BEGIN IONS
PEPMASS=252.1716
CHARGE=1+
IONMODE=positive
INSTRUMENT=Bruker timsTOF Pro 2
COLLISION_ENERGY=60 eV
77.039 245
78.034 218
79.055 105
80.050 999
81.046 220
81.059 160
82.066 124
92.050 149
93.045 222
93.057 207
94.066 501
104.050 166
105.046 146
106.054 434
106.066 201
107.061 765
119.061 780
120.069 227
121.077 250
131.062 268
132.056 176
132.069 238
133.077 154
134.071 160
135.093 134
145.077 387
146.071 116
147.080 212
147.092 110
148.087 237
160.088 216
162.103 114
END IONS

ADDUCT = [M+H]+
FORMULA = C13H21N3O2
GROUPS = alcohol, methoxy, aniline nitrogen, pyrimidine
NAME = 1-{cyclopropyl[2-(methoxymethyl)-6-methylpyrimidin-4-yl]amino}propan-2-ol
SMILES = COCc1nc(C)cc(N(CC(C)O)C2CC2)n1
